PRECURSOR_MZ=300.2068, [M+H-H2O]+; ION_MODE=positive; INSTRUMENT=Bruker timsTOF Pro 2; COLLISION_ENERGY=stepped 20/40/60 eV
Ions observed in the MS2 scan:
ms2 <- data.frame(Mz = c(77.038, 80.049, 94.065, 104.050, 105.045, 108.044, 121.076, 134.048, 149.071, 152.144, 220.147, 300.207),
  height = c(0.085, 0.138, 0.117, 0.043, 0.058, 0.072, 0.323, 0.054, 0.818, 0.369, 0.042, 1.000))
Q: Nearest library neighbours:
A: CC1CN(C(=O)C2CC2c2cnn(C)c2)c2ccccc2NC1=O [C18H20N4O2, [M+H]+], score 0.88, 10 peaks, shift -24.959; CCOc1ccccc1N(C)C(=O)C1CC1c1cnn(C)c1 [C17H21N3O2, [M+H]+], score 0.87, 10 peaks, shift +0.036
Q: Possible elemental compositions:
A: C8H25F2N9O2 (+0.5 ppm), C18H27N3O2 (-0.8 ppm), C11H27N9S (-2.9 ppm), C17H32ClNO2 (-6.5 ppm); 11 CHNOPSFCl formulas within 10 ppm
Q: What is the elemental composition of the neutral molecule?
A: C18H27N3O2
Q: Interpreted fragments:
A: 152.144 C10H18N+; 149.071 C8H9N2O+; 121.076 C7H9N2+; 108.044 C6H6NO+; 105.045 C6H5N2+; 94.065 C6H8N+; 80.049 C5H6N+; 77.038 C6H5+
Q: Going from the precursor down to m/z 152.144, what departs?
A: C8H8N2O
Q: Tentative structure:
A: n1cc(C2CC2C(=O)N2CC(C)(C)OC3(CCCC3)C2)cn1C
